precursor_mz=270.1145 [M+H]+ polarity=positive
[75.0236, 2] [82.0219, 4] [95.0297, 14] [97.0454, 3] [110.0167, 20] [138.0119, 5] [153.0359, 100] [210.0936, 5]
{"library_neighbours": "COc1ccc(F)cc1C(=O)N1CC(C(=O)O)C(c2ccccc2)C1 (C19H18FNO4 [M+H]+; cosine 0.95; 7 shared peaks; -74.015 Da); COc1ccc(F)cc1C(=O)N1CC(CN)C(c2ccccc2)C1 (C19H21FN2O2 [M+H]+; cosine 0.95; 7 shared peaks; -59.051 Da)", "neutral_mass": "269.1063", "formula": "C13H16FNO4", "fragments": "210.0936 C11H13FNO2+, 153.0359 C8H6FO2+, 138.0119 C7H3FO2+, 110.0167 C6H3FO+, 95.0297 C6H4F+", "groups": "ester, amide, methoxy, benzene ring, aryl fluoride", "smiles": "COC(=O)C(C)(C)NC(=O)c1cc(F)ccc1OC", "name": "methyl 2-[(5-fluoro-2-methoxyphenyl)formamido]-2-methylpropanoate", "instrument": "Bruker timsTOF Pro 2", "collision_energy": "stepped 20/40/60 eV", "ccs": "155.6"}
